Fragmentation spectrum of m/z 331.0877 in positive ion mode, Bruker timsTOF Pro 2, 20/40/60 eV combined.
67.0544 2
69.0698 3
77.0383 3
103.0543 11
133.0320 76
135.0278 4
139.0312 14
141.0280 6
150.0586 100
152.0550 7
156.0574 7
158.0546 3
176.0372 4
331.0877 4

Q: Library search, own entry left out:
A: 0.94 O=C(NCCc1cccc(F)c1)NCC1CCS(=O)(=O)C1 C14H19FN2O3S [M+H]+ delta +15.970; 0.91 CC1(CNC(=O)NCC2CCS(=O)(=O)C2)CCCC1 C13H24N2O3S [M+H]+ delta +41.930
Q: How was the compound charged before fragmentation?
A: [M+H]+
Q: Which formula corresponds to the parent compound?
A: C14H19ClN2O3S
Q: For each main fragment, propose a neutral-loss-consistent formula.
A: 156.0574 C8H11ClN+, 150.0586 C5H12NO2S+, 139.0312 C8H8Cl+, 133.0320 C5H9O2S+, 103.0543 C8H7+
Q: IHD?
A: 6
Q: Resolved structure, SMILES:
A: O=C(NCCc1cccc(Cl)c1)NCC1CCS(=O)(=O)C1
